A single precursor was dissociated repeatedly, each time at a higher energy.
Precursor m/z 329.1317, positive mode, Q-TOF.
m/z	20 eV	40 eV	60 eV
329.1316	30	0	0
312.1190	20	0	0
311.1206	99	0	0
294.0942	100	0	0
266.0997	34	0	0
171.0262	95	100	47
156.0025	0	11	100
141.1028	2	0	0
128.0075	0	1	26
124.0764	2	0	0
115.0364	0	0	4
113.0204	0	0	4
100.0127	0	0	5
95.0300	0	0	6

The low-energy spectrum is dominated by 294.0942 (C15H14F2NO3+), the high-energy spectrum by 156.0025 (C7H2F2O2+).
{"adduct": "[M+H]+", "fragments": "311.1206 C15H17F2N2O3+, 294.0942 C15H14F2NO3+, 266.0997 C14H14F2NO2+, 171.0262 C8H5F2O2+, 156.0025 C7H2F2O2+, 128.0075 C6H2F2O+", "formula": "C15H18F2N2O4", "smiles": "COc1c(F)ccc(F)c1C(=O)N1CCCC(O)(CC(N)=O)C1"}
